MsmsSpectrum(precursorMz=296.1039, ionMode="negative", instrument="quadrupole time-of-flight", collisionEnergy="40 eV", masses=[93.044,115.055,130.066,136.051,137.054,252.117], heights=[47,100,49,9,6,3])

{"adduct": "[M-H]-", "formula": "C16H15N3O3", "smiles": "Cc1cnc(C(=O)NC2CC(C(=O)O)c3ccccc32)cn1", "name": "3-(5-methylpyrazine-2-amido)-2,3-dihydro-1H-indene-1-carboxylic acid"}
